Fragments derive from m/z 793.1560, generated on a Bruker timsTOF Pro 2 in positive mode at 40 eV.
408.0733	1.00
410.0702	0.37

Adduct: [2M+Na]+
Formula: C19H16ClN3O4
